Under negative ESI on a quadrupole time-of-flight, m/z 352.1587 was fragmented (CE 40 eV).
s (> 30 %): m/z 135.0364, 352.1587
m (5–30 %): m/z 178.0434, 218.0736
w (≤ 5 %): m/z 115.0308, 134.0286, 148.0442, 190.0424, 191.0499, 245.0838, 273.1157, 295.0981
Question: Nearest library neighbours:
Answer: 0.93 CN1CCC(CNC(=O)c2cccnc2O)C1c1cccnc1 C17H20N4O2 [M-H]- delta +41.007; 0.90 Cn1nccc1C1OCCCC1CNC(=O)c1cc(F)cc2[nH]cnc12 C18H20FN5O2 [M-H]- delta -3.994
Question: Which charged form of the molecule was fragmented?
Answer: [M-H]-
Question: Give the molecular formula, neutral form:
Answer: C19H20FN5O
Question: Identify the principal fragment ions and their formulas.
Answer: 218.0736 C11H9FN3O-, 178.0434 C8H5FN3O-, 135.0364 C7H4FN2-
Question: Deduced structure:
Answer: CN1CCC(CNC(=O)c2cc(F)cc3[nH]cnc23)C1c1cccnc1
Question: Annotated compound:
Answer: 6-fluoro-N-{[(2R,3S)-1-methyl-2-(pyridin-3-yl)pyrrolidin-3-yl]methyl}-1H-1,3-benzodiazole-4-carboxamide
